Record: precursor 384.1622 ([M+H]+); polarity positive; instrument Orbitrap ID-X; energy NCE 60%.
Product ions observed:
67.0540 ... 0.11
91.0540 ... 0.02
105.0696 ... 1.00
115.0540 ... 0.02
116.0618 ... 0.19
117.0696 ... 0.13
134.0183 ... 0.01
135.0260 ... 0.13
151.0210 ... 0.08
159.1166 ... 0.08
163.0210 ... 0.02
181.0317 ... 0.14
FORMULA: C22H25NO3S
GROUPS: amide; benzene ring
SMILES: Cc1cccc(C2(NC(=O)C3CCS(=O)(=O)c4ccccc43)CCCC2)c1
